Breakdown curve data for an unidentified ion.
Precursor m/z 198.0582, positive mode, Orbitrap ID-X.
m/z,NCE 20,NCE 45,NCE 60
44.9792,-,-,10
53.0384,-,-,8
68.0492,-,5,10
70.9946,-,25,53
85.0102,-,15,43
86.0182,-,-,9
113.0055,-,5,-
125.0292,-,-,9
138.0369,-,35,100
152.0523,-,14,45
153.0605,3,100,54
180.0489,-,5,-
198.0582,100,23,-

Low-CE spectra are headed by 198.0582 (C9H12NO2S+); high-CE spectra are headed by 138.0369 (C7H8NS+).
adduct	[M+H]+
formula	C9H11NO2S
smiles	Cc1nc(C2CC2)sc1CC(=O)O
